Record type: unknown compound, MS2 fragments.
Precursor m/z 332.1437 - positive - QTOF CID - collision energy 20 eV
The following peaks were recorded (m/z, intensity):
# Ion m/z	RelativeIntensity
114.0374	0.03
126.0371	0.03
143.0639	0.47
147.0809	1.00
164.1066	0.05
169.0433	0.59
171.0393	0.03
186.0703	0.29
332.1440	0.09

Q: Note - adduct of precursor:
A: [M+H]+
Q: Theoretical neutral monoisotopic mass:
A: 331.1354
Q: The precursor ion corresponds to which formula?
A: C17H22N3O2S+
Q: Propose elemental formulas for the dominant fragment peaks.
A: 186.0703 C7H12N3OS+, 169.0433 C7H9N2OS+, 164.1066 C10H14NO+, 147.0809 C10H11O+, 143.0639 C6H11N2S+
Q: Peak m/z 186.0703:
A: C7H12N3OS+
Q: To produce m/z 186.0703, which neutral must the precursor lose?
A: C10H10O
Q: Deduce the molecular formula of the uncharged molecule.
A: C17H21N3O2S
Q: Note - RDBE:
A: 9
Q: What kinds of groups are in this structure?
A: urea; benzene ring; thiazole
Q: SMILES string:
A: Cc1cnc(CCNC(=O)NC2CCCOc3ccccc32)s1
Q: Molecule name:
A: 3-[2-(5-methyl-1,3-thiazol-2-yl)ethyl]-1-(2,3,4,5-tetrahydro-1-benzoxepin-5-yl)urea
